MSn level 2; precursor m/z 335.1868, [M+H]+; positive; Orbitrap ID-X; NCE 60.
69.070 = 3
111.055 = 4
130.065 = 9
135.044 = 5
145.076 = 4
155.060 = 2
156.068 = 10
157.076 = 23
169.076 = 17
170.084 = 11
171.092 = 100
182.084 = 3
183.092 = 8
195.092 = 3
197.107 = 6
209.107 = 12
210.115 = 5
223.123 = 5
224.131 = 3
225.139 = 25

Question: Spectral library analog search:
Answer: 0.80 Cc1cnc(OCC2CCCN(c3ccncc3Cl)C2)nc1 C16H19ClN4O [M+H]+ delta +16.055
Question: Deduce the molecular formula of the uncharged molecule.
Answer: C20H22N4O
Question: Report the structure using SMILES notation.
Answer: Cc1cnc(OCC2CCCN(c3ccnc4ccccc34)C2)nc1
